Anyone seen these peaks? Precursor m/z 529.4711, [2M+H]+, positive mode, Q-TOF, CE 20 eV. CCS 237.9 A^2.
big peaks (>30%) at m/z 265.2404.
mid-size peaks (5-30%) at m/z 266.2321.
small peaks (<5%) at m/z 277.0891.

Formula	C15H28N4
